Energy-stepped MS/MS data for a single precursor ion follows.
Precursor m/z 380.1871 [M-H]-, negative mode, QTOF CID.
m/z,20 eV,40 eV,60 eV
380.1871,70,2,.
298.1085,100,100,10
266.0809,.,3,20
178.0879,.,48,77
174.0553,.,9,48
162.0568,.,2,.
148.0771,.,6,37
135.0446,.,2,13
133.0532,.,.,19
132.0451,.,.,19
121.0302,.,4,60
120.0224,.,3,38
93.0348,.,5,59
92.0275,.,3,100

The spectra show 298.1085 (C17H16NO4-) as the strongest signal at low energy, with 92.0275 (C6H4O-) taking its place at high energy.
{"fragments": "298.1085 C17H16NO4-; 266.0809 C16H12NO3-; 178.0879 C10H12NO2-; 174.0553 C10H8NO2-; 148.0771 C9H10NO-; 135.0446 C8H7O2-; 133.0532 C8H7NO-; 132.0451 C8H6NO-", "formula": "C23H27NO4", "smiles": "O=C(c1ccc(OC2CCCCC2)cc1)N1CCOC(c2cccc(O)c2)C1"}
